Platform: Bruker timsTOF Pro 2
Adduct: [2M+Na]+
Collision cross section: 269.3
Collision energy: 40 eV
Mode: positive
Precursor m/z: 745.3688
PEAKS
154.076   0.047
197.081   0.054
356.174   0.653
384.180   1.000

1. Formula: C21H23N5O
2. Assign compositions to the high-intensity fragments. 384.180 C21H23N5NaO+; 197.081 C9H10N4Na+
3. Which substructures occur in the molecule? amide, benzene ring
4. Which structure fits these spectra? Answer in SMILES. Cc1ccc(Cc2nnn(CC(=O)NC(c3ccccc3)C3CC3)n2)cc1
